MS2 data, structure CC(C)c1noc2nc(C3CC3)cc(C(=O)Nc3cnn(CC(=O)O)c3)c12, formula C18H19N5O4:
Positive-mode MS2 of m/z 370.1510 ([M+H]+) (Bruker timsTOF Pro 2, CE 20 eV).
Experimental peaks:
328.1046 100
282.0991 34
370.1505 12
254.0922 6
324.1461 4
229.1007 3
227.0843 3
204.0776 2
